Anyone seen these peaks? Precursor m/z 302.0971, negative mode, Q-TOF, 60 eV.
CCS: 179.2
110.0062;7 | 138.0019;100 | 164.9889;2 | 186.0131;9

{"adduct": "[M-H]-", "candidate_formulas": "C15H17N3O2S (+0.8 ppm), C15H14F5N (-0.9 ppm), C10H12F3N7O (-3.8 ppm), C8H14FN9OS (+5.8 ppm), C15H14FN3O3 (+8.1 ppm); 45 CHNOPSFCl formulas within 10 ppm", "formula": "C15H17N3O2S", "smiles": "COc1cc(SC)ccc1NC(=O)c1cc(C2CC2)[nH]n1"}
